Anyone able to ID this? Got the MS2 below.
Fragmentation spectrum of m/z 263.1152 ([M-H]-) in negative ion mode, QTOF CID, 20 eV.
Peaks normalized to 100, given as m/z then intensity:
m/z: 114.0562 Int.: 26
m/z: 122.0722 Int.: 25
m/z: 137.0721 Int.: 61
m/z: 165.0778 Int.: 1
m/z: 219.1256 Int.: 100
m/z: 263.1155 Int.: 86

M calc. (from [M-H]-): 263.1152 + 1.0073 = 264.1225 Da
Neutral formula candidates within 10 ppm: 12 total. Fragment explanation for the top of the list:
C12H16N4O3 +0.9 ppm, 100%
C9H17FN4O4 -3.4 ppm, 99%
C10H21N2O4P -5.4 ppm, 100%
Coverage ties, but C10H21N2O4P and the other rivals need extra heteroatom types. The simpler C12H16N4O3 is right (+0.9 ppm; RDBE 7).
Fragment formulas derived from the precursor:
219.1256 C11H15N4O-, loss of carbon dioxide (CO2)
122.0722 C6H8N3-, loss of C6H7NO3
114.0562 C5H8NO2-, loss of C7H7N3O
Note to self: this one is O=C(O)C1CCN(C(=O)Cn2cc(C3CC3)nn2)C1, C12H16N4O3.
